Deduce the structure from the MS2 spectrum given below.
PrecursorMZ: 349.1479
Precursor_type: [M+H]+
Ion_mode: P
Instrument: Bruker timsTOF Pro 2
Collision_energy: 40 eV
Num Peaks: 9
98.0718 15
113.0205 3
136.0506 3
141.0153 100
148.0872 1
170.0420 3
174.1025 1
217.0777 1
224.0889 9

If [M+H]+ is correct, the neutral compound is 349.1479 - 1.0073 = 348.1406 Da.
70 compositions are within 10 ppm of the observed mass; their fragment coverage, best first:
C12H16N10O3 -0.2 ppm, 100%
C10H18F2N10S +0.4 ppm, 100%
C17H18F2N4O2 +2.4 ppm, 100%
Spectrum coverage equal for C17H18F2N4O2 and C12H16N10O3. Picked C17H18F2N4O2, +2.4 ppm, RDBE 10.
Main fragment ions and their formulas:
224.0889 C12H12F2NO+, loss of C5H7N3O
170.0420 C8H6F2NO+, loss of C9H13N3O
141.0153 C7H3F2O+, loss of C10H16N4O
98.0718 C4H8N3+, loss of C13H11F2NO2
The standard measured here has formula C17H18F2N4O2 and structure Cn1ccc(NC(=O)C2CCN(C(=O)c3ccc(F)cc3F)CC2)n1.
